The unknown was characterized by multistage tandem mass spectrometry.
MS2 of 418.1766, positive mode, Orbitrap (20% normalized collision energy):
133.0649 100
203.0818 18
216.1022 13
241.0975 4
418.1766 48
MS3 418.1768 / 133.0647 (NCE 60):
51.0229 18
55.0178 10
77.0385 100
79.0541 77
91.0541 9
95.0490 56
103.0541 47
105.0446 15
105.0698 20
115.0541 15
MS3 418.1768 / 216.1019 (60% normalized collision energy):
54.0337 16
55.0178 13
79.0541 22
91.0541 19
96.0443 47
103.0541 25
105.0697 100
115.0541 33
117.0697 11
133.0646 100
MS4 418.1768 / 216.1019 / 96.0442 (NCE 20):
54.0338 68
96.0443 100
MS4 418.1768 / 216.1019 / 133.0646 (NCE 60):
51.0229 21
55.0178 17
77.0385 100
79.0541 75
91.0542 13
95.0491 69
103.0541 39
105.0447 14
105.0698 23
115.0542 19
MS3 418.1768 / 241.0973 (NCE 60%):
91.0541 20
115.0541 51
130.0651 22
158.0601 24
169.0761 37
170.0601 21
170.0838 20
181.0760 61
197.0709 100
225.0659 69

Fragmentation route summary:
C24H24N3O4+, minus C15H15N3O3 gives C9H9O+
C24H24N3O4+, minus C11H10N2O2 gives C13H14NO2+, minus C8H8O gives C5H6NO+
C24H24N3O4+, minus C11H10N2O2 gives C13H14NO2+, minus C4H5NO gives C9H9O+
C24H24N3O4+, minus C10H11NO2 gives C14H13N2O2+
1. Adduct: [M+H]+
2. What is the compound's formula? C24H23N3O4
3. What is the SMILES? COc1ccccc1-c1ccc(=O)n(C2CN(C(=O)C3OCCc4ccccc43)C2)n1
